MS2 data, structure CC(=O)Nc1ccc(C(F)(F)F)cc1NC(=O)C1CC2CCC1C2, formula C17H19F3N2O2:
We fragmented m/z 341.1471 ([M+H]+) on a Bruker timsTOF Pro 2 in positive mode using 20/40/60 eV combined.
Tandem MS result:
peak_list:
  67.054: 6  # C5H7+
  93.070: 3  # C7H9+
  95.086: 100  # C7H11+
  123.081: 34
  177.064: 4  # C7H8F3N2+
  219.075: 5  # C9H10F3N2O+
  299.137: 3  # C15H18F3N2O+
CCS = 177.2
